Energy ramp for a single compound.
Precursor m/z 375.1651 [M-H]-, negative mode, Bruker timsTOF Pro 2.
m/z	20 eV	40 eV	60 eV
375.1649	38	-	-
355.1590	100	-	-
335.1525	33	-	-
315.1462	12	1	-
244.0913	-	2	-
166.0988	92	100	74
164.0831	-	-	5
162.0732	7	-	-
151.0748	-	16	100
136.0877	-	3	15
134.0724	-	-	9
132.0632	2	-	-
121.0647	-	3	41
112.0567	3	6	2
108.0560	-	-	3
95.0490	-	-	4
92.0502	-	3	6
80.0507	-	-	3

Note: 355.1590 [C16H21F2N4O3-] is the top peak at low CE, replaced by 151.0748 [C7H10F3-] once the energy is high.
1. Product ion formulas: 355.1590 C16H21F2N4O3-; 335.1525 C16H20FN4O3-; 315.1462 C16H19N4O3-; 166.0988 C8H12N3O-; 151.0748 C7H10F3-; 136.0877 C7H10N3-
2. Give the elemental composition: C16H23F3N4O3
3. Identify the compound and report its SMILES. Cn1nc(C2CCCO2)cc1NC(=O)NC(CC1CCCO1)C(F)(F)F
